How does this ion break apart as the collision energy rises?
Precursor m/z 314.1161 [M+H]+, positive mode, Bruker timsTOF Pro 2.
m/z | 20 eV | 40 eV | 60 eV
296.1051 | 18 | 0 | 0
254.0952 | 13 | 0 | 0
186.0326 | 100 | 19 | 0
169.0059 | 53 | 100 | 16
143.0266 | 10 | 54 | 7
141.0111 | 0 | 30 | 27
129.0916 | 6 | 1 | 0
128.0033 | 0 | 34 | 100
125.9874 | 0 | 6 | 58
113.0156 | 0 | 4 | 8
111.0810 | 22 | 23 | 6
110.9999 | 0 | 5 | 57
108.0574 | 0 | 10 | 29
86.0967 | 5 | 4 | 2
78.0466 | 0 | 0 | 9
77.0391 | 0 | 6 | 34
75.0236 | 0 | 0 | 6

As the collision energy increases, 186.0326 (C8H9ClNO2+) gives way to 128.0033 (C6H5ClO+) as the dominant ion.
fragments: 296.1051 C15H19ClNO3+; 254.0952 C13H17ClNO2+; 186.0326 C8H9ClNO2+; 169.0059 C8H6ClO2+; 143.0266 C7H8ClO+; 141.0111 C7H6ClO+; 128.0033 C6H5ClO+; 125.9874 C6H3ClO+
formula: C15H20ClNO4
smiles: COc1cc(C(=O)NC(C)(CC(=O)O)C(C)C)ccc1Cl
